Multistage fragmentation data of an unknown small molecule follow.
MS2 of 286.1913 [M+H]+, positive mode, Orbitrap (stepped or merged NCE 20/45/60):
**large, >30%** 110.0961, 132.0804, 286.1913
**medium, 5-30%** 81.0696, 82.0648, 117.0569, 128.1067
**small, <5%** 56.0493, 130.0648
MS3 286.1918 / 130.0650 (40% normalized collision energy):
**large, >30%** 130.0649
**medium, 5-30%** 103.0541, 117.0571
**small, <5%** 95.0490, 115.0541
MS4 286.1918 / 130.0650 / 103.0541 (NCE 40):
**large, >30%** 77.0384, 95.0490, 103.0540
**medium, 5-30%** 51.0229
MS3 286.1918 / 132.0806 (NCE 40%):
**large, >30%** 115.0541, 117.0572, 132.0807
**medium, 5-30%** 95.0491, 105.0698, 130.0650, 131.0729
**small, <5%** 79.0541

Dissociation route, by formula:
C17H24N3O+, minus C8H16N2O gives C9H8N+, minus CHN gives C8H7+
C17H24N3O+, minus C8H14N2O gives C9H10N+
FORMULA	C17H23N3O
NAME	N-{1-azabicyclo[2.2.2]octan-3-yl}-1,2,3,4-tetrahydroquinoline-4-carboxamide
SMILES	C1(C(=O)NC2CN3CCC2CC3)CCNc2ccccc21
